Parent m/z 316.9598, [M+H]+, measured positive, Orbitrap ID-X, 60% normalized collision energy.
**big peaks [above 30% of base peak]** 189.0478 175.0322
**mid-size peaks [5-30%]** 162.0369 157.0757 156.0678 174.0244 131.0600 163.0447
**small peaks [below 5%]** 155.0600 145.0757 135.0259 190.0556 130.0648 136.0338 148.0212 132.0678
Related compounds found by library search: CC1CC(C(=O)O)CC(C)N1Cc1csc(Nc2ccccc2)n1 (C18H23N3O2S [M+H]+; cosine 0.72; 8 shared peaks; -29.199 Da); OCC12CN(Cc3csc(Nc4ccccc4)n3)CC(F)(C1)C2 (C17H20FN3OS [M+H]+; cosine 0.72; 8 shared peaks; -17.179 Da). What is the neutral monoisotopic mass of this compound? 315.9531. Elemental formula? C10H9IN2S. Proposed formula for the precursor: C10H10IN2S+. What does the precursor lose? I (an iodine radical) to 190.0556, HI (hydrogen iodide) to 189.0478. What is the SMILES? Cc1sc(C)c(-c2ccncn2)c1I. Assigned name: 4-(4-iodo-2,5-dimethyl-3-thienyl)pyrimidine.
